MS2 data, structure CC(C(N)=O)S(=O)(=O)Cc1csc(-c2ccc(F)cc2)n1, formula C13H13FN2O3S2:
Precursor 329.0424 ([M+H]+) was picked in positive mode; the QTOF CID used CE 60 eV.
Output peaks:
<pre>
	70.9954 = 797
	72.0030 = 32
	72.9911 = 54
	95.0301 = 83
	121.0461 = 28
	122.0410 = 1000
	165.0172 = 54
	192.0284 = 74
	193.0357 = 187
</pre>
